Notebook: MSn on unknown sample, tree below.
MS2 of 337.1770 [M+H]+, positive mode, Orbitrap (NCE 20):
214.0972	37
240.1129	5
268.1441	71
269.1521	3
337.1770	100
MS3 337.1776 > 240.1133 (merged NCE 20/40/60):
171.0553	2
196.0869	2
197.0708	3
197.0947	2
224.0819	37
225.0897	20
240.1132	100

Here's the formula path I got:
C18H21N6O+ -(C4H7N3)-> C14H14N3O+
{"formula": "C18H20N6O", "name": "3-(2-methoxyphenyl)-6-[4-(1H-1,2,3-triazol-1-yl)piperidin-1-yl]pyridazine", "smiles": "COc1ccccc1-c1ccc(N2CCC(n3ccnn3)CC2)nn1"}
